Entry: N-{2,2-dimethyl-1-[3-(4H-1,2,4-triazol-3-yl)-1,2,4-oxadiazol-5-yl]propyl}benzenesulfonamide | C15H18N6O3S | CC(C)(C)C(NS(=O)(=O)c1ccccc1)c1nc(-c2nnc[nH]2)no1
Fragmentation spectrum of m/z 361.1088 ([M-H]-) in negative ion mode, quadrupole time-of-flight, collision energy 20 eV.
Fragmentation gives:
93.020:0.150
108.031:1.000 C3H2N5-
141.000:0.044 C6H5O2S-
163.037:0.161 C5H3N6O-
177.101:0.094
220.107:0.145
297.146:0.154
361.107:0.275 C15H17N6O3S-
CCS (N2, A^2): 181.5
